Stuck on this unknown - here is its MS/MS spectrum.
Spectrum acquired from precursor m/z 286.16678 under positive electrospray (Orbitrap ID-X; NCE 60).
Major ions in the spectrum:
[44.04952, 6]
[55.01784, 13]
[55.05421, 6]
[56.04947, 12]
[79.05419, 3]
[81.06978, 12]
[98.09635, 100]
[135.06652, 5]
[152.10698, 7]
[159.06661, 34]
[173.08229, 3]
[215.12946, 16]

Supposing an [M+H]+ ion, M works out to 286.16678 - 1.0073 = 285.1595 Da.
Mass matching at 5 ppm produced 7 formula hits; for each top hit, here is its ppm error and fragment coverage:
C15H19N5O +1.9 ppm, 100%
C12H20FN5O2 -2.1 ppm, 75%
C13H24N3O2P -3.9 ppm, 73%
C14H24ClN3O -4.5 ppm, 73%
Best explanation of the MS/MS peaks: C15H19N5O (+1.9 ppm, RDBE 9).
Fragment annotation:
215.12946 C12H15N4+, loss of C3H5NO
159.06661 C8H7N4+, loss of C7H13NO
98.09635 C6H12N+, loss of C9H8N4O
56.04947 C3H6N+, loss of C12H14N4O
55.01784 C3H3O+, loss of C12H17N5
The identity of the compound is C=CC(=O)N1CC(Nc2ncnc3[nH]ccc23)CCC1C, formula C15H19N5O.
